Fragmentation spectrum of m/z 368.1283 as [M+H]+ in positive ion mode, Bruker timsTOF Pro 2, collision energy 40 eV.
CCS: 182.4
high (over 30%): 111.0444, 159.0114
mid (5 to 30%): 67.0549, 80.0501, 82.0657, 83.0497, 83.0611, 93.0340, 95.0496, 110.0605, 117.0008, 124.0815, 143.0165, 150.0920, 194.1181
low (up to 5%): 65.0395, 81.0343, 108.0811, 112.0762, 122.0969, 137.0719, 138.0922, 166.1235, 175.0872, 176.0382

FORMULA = C16H21N3O5S
FRAGMENTS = 159.0114 C6H7O3S+, 143.0165 C6H7O2S+, 95.0496 C6H7O+, 83.0497 C5H7O+, 82.0657 C5H8N+
SMILES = Cc1cc(S(=O)(=O)NCC2CCC(c3nc(C4CC4)no3)O2)c(C)o1
